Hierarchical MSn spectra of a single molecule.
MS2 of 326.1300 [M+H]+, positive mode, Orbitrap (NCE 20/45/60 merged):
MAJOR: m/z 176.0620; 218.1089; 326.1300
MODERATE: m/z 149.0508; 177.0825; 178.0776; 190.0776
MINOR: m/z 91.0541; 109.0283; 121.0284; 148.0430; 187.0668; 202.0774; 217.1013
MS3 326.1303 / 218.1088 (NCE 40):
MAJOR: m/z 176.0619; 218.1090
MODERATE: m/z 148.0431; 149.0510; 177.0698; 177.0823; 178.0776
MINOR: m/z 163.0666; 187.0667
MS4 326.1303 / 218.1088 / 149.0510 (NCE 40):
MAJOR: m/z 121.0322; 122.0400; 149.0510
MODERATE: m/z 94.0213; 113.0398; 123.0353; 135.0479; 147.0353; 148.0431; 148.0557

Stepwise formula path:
C18H17FN3O2+, minus C6H4O2 gives C12H13FN3+, minus C4H7N gives C8H6FN2+
Question: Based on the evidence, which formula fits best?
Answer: C18H16FN3O2
Question: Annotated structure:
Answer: CN(CC1COc2ccccc2O1)c1ncnc2ccc(F)cc12
